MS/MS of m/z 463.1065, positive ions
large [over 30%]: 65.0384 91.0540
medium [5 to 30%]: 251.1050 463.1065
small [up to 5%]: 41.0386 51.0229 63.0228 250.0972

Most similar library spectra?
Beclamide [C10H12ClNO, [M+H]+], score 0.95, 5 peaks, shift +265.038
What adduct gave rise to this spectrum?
[M+H]+
MolecularFormula:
C23H18N4O5S
What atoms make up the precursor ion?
C23H19N4O5S+
Label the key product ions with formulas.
91.0540 C7H7+; 65.0384 C5H5+; 63.0228 C5H3+
What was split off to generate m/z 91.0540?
C16H12N4O5S
Give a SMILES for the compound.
O=C1COc2ccc(S(=O)(=O)Nc3ccc4ncn(Cc5ccccc5)c(=O)c4c3)cc2N1
Which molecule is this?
N-(3-benzyl-4-oxo-3,4-dihydroquinazolin-6-yl)-3-oxo-3,4-dihydro-2H-1,4-benzoxazine-6-sulfonamide
Instrument:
Orbitrap ID-X, MSn scans merged into one pseudo-MS2
Collision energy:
merged NCE 20/30/40/60
